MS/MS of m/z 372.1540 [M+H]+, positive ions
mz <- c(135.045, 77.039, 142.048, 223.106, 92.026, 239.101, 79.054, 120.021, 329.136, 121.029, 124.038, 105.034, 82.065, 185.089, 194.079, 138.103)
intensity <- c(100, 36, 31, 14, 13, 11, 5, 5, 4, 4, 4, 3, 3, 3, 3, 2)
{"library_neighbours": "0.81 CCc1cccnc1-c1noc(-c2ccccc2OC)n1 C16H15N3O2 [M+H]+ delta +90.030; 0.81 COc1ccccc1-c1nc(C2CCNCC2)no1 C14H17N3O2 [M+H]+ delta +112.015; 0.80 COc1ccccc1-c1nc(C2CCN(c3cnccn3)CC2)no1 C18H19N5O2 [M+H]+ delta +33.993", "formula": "C17H20F3N3O3", "diagnostic_ions": "77.039 = phenyl", "smiles": "COc1ccccc1-c1nc(C2CCN(CC(O)C(F)(F)F)CC2)no1", "instrument": "Bruker timsTOF Pro 2", "collision_energy": "60 eV", "ccs": "189.0"}
